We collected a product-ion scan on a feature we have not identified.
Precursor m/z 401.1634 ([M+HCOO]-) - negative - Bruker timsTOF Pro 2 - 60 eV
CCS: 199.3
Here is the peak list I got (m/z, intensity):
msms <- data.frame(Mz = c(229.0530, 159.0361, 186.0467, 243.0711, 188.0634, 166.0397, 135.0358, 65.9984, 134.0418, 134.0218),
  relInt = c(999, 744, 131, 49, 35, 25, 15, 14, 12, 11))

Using [M+HCOO]-, the arithmetic 401.1634 - 44.9982 gives 356.1652 Da for M.
Of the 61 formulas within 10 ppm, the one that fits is C19H21FN4O2 (+1.0 ppm, RDBE 11).
Assign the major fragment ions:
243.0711 C12H8FN4O-, loss of C8H14O3
229.0530 C11H6FN4O-, loss of C9H16O3
ID: CC1CCC(O)(Cn2cnc3c(cnn3-c3ccc(F)cc3)c2=O)CC1  FORMULA: C19H21FN4O2
